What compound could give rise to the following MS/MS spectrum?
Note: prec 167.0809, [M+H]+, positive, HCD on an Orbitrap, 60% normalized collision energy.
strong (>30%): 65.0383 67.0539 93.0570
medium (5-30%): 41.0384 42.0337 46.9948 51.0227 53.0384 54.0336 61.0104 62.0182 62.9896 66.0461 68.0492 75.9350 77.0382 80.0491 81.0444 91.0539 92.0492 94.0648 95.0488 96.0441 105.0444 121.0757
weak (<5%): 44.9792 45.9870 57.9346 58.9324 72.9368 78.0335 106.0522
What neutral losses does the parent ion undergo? CH2O2 (formic acid (or H2O + CO)) to 121.0757
Candidate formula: C8H10N2O2
Inferred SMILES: O=C(O)Cn1cc(C2CC2)cn1
